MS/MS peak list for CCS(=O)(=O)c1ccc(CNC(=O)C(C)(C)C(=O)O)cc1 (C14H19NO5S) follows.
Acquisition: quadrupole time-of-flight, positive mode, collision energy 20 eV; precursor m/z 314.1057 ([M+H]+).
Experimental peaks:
**ABUNDANT (above 30% of base peak)** 268.101 240.105
**LESS ABUNDANT (5-30%)** 296.096 200.075 183.048 107.050
**LOW ABUNDANCE (below 5%)** 87.044
CCS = 181.4
